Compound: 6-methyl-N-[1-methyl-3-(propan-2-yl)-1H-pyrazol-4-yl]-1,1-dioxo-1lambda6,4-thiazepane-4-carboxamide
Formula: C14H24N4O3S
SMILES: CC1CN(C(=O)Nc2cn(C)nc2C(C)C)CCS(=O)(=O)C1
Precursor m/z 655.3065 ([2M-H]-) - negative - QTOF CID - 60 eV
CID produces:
- high: 185.038 [C7H9N2O2S-],184.044,162.060 [C6H12NO2S-]
- mid: 121.073
- low: 228.042,121.077 [C7H9N2-],120.081
CCS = 247.9
